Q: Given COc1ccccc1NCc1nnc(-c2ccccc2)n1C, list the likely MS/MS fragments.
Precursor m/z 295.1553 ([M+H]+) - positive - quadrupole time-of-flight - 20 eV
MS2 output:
136.0767 142 C8H10NO+
160.0877 999 C9H10N3+
172.0876 411 C10H10N3+
295.1560 862 C17H19N4O+
